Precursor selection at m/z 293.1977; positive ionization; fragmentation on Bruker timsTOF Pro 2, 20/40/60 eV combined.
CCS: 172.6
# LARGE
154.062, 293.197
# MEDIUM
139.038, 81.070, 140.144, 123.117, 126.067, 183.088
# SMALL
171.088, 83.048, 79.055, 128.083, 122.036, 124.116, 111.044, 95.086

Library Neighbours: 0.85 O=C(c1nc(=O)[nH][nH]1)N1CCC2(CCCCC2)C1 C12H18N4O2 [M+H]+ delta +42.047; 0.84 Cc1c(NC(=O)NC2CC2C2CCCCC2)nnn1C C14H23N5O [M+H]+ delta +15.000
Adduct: [M+H]+
Formula: C15H24N4O2
Smiles: c1c(NC(=O)N2CC3(CCC3)C2C(C)C)c(OC)nn1C
